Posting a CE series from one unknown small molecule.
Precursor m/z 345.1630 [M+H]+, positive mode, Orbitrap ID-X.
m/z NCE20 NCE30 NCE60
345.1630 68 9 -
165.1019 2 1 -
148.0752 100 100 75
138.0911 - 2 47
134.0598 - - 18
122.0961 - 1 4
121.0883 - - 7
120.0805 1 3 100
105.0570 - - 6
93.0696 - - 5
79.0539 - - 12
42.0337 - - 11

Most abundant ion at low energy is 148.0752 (C9H10NO+); at high energy it is 120.0805 (C8H10N+).
fragments	148.0752 C9H10NO+, 134.0598 C8H8NO+, 120.0805 C8H10N+, 79.0539 C6H7+, 42.0337 C2H4N+
formula	C19H24N2O2S
smiles	CN(C)c1cccc(C(=O)NCC2(c3ccsc3)CCOCC2)c1
